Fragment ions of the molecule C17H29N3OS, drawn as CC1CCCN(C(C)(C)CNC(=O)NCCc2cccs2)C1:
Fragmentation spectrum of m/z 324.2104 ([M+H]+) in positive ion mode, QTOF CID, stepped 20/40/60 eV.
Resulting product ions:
72.081 : 30 [C4H10N+]
77.039 : 4
100.113 : 24 [C6H14N+]
111.027 : 59 [C6H7S+]
113.023 : 3
115.087 : 2 [C5H11N2O+]
128.054 : 9 [C6H10NS+]
171.186 : 4 [C10H23N2+]
197.165 : 4 [C11H21N2O+]
225.106 : 48 [C11H17N2OS+]
227.102 : 3
324.211 : 100 [C17H30N3OS+]
Collision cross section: 177.1
